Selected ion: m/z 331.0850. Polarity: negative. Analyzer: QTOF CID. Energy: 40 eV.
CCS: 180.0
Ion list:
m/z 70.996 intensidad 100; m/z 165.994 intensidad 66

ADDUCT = [M-H]-
FORMULA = C13H15F3N4OS
FRAGMENTS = 165.994 C5H3F3NS-
SMILES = Cc1nc(C(F)(F)F)sc1C(=O)NCc1ccn(C(C)C)n1
